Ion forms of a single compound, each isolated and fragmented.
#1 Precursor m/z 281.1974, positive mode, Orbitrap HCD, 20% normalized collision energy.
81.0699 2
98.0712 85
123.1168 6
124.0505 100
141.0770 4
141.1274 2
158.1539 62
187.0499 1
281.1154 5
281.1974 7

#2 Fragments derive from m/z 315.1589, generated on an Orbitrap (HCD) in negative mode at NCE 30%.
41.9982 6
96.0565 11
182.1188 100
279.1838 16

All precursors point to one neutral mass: 280.1901 from 281.1974 as [M+H]+, 280.1895 from 315.1589 as [M+Cl]-.
FORMULA: C14H24N4O2
FRAGMENTS: from the [M+Cl]- precursor, 279.1838 C14H23N4O2-, 182.1188 C10H16NO2-, 96.0565 C4H6N3-, 41.9982 CNO-
SMILES: Cn1nccc1NC(=O)NC(C)(CO)C1CCCCC1
